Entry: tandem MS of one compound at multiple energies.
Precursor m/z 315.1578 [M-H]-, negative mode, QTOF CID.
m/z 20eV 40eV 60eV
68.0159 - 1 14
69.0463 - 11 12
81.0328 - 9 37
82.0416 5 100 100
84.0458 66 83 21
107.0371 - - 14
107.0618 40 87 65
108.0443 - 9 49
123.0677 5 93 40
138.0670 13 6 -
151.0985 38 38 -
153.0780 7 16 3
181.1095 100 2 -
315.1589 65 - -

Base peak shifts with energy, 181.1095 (C8H13N4O-) first, then 82.0416 (C3H4N3-) at the top of the ramp.
Fragments	181.1095 C8H13N4O-; 153.0780 C6H9N4O-; 151.0985 C7H11N4-; 138.0670 C6H8N3O-; 123.0677 C5H7N4-; 107.0618 C6H7N2-; 84.0458 C4H6NO-; 82.0416 C3H4N3-
Formula	C15H20N6O2
Smiles	CCn1cnnc1C1CN(C(=O)Nc2cncc(C)c2)CCO1
